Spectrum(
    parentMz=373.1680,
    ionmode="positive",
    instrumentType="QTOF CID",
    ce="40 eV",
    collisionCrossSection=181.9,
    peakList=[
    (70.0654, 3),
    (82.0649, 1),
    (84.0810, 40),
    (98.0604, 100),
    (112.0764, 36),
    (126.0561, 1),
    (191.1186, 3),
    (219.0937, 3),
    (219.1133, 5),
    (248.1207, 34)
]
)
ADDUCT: [M+H]+
FORMULA: C19H21FN4O3
SMILES: O=C1CCCC(C(=O)N2CCCC(c3nc(-c4ccc(F)cc4)no3)C2)N1
